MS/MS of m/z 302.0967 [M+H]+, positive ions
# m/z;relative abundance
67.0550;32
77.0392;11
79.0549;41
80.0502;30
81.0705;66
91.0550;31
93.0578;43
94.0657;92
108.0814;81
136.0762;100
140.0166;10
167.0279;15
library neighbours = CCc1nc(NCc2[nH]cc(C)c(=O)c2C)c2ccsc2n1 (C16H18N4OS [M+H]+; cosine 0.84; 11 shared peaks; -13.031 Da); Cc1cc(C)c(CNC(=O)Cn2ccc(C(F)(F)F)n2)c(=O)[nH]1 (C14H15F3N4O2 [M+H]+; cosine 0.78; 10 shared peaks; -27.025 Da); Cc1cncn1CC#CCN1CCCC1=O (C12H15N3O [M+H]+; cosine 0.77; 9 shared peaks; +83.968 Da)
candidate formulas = C9H21Cl2N5S (-0.2 ppm), C15H15N3O2S (+3.1 ppm), C12H11N7O3 (-9.7 ppm); 45 CHNOPSFCl formulas within 10 ppm
formula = C15H15N3O2S
precursor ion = C15H16N3O2S+
smiles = Cc1csc2c(=O)n(Cc3nc4c(o3)CCCC4)cnc12
instrument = Bruker timsTOF Pro 2
collision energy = 60 eV
ccs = 171.2
